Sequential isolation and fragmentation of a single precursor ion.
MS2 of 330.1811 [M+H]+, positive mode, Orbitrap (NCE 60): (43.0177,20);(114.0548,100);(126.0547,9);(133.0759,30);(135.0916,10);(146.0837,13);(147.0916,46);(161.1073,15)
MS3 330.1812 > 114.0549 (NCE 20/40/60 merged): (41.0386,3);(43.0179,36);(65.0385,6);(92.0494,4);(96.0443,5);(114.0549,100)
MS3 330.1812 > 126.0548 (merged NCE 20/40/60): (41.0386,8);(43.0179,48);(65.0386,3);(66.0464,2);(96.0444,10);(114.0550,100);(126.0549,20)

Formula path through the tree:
C18H24N3O3+ -(C13H16N2O)-> C5H8NO2+
C18H24N3O3+ -(C12H16N2O)-> C6H8NO2+
Q: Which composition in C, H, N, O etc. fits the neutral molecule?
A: C18H23N3O3
Q: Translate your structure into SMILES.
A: Cc1cc(COCC(=O)N2c3ccccc3N(C)CCC2C)no1
